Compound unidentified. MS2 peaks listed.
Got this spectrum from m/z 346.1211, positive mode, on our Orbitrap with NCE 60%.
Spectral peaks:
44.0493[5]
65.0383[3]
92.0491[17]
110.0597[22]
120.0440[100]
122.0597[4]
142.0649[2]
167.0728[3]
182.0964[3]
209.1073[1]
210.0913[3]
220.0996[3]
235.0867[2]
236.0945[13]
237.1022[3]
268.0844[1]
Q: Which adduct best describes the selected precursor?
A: [M+H]+
Q: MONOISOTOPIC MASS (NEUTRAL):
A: 345.1147
Q: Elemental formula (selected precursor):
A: C17H20N3O3S+
Q: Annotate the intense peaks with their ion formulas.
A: 236.0945 C15H12N2O+, 120.0440 C7H6NO+, 92.0491 C6H6N+
Q: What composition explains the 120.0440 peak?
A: C7H6NO+
Q: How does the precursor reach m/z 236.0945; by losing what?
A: C2H8NO2S
Q: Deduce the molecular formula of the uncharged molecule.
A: C17H19N3O3S
Q: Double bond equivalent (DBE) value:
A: 10
Q: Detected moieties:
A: amide, sulfonamide, benzene ring, pyridine
Q: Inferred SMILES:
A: Cc1ccc(C(=O)N2CCc3ccc(S(=O)(=O)N(C)C)cc32)cn1
